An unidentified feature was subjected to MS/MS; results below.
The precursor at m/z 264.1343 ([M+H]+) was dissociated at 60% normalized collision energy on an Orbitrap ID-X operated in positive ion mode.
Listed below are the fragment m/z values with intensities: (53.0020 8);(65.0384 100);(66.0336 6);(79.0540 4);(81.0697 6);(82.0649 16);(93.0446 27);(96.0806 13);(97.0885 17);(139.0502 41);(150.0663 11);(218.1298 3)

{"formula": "C13H17N3O3", "smiles": "Cc1ccc(C(=O)N2CCCC(C)(C(=O)O)C2)nn1", "name": "3-methyl-1-(6-methylpyridazine-3-carbonyl)piperidine-3-carboxylic acid"}
